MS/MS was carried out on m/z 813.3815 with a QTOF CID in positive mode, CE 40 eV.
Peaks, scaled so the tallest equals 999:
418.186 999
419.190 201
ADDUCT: [2M+Na]+
FORMULA: C21H25N5O3
